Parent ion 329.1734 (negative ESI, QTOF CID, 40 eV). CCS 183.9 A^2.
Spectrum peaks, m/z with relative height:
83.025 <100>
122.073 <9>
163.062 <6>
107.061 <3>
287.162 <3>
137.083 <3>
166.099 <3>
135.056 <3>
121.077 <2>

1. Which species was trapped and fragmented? [M-H]-
2. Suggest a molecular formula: C16H22N6O2
3. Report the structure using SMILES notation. CCc1ncc(NC(=O)N2CCCCCC2c2noc(C)n2)cn1
